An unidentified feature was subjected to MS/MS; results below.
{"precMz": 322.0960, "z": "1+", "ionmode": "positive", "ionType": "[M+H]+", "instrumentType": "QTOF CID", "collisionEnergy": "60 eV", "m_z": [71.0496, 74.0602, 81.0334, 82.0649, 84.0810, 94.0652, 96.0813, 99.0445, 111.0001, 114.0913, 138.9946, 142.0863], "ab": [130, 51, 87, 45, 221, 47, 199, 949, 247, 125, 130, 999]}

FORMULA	C15H16ClN3O3
NAME	1-{[5-(3-chlorophenyl)-1,2,4-oxadiazol-3-yl]methyl}piperidine-3-carboxylic acid
SMILES	O=C(O)C1CCCN(Cc2noc(-c3cccc(Cl)c3)n2)C1
